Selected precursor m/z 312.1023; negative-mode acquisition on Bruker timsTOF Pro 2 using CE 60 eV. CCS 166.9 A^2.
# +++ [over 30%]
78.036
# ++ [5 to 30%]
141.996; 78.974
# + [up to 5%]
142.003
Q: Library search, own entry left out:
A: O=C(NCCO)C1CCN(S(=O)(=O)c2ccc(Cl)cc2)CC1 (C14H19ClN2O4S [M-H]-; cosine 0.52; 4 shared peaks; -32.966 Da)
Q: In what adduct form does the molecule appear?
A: [M-H]-
Q: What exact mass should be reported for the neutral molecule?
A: 313.1096
Q: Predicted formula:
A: C13H19N3O4S
Q: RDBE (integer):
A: 6
Q: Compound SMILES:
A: CCC(C(=O)O)N1CCN(S(=O)(=O)c2cccnc2)CC1
